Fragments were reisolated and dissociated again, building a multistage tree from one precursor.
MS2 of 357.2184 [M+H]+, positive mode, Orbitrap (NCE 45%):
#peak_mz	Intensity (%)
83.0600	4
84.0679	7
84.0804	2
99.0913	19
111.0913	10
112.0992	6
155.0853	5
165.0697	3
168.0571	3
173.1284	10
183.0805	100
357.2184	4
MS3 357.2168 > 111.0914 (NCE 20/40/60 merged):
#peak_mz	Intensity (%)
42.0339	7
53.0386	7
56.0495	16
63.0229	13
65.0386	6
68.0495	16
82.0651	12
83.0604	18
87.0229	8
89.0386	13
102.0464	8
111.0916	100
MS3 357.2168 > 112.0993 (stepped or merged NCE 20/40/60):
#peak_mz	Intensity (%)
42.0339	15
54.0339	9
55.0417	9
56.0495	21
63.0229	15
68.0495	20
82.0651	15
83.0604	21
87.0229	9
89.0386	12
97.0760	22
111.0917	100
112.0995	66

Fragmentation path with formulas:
C21H29N2O3+ -(C15H18O3)-> C6H11N2+
C21H29N2O3+ -(C15H17O3)-> C6H12N2+
- Provide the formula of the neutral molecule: C21H28N2O3
- Assign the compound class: Benzenoids > Benzene and substituted derivatives > Diphenylethers
- What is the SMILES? C(CO)OCCN1CCN(Cc2cccc(Oc3ccccc3)c2)CC1
